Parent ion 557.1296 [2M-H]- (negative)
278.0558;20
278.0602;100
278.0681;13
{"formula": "C12H13N3O3S", "fragments": "278.0602 C12H12N3O3S-", "instrument": "Bruker timsTOF Pro 2", "collision_energy": "20 eV", "ccs": "222.9"}
